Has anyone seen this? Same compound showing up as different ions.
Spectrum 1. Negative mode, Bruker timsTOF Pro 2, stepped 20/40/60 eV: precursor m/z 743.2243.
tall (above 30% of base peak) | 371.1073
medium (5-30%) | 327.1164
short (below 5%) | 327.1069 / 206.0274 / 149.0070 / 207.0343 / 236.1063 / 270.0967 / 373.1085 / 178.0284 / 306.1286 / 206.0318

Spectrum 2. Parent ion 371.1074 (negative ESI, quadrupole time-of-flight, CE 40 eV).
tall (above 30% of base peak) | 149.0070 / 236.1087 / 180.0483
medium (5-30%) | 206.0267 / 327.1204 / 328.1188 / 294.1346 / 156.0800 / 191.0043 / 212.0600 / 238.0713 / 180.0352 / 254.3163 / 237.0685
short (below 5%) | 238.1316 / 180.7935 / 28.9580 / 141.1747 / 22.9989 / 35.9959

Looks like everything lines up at 372.1158 from 743.2243 as [2M-H]-; 372.1147 from 371.1074 as [M-H]- neutral.
formula: C19H20N2O4S
fragments: from the [M-H]- precursor, 327.1204 C18H19N2O2S-, 206.0267 C10H8NO2S-, 191.0043 C9H5NO2S-, 180.0483 C9H10NOS-, 149.0070 C8H5OS-
smiles: CN(Cc1ccc(C(=O)O)cc1)C(=O)C1CC(=O)N(C)C1c1cccs1
